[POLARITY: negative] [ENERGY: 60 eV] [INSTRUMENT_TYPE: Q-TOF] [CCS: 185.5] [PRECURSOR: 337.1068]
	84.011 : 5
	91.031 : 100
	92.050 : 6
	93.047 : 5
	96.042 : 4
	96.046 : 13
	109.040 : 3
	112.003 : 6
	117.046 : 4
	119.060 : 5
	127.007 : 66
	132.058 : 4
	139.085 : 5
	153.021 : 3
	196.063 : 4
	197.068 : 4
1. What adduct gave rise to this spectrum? [M-H]-
2. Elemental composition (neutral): C15H19ClN4O3
3. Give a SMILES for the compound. O=C(O)C1CCC(C(=O)N2CCN(c3ncccc3Cl)CC2)N1
